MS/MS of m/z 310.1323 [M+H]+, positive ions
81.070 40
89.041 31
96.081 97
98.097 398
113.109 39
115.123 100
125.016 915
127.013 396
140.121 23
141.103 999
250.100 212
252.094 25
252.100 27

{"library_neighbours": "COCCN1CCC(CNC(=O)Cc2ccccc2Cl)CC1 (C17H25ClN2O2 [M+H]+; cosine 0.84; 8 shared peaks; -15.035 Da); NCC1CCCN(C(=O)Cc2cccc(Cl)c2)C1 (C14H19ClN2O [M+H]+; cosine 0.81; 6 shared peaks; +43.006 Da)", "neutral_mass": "309.1244", "candidate_formulas": "C15H20ClN3O2 (+2.0 ppm), C10H21Cl2N7 (+4.8 ppm), C11H24N3O3PS (-8.3 ppm), C12H24ClN3O2S (-8.9 ppm); 34 CHNOPSFCl formulas within 10 ppm", "formula": "C15H20ClN3O2", "fragments": "250.100 C14H17ClNO+; 141.103 C7H13N2O+; 125.016 C7H6Cl+; 115.123 C6H15N2+; 98.097 C6H12N+", "diagnostic_ions": "125.016 = chlorobenzyl", "smiles": "NC(=O)NCC1CCCCN1C(=O)Cc1ccccc1Cl", "name": "({1-[2-(2-chlorophenyl)acetyl]piperidin-2-yl}methyl)urea", "instrument": "Bruker timsTOF Pro 2", "collision_energy": "40 eV", "ccs": "168.0"}
